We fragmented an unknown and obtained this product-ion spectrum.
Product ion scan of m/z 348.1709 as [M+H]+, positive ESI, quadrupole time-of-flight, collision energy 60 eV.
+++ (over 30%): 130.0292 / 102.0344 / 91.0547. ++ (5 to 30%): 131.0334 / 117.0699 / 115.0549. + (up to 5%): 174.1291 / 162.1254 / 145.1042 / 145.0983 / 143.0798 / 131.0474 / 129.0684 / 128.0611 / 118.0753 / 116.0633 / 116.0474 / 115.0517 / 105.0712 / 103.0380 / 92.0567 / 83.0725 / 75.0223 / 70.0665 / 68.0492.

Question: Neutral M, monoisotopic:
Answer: 347.1634
Question: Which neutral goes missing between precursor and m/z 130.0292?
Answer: C13H18N2O
Question: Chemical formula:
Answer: C21H21N3O2
Question: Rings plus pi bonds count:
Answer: 13
Question: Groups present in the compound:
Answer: amide; nitrile; benzene ring; pyrrolidine
Question: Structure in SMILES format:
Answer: N#Cc1ccc(C(=O)NCC(=O)N2CCCC2Cc2ccccc2)cc1
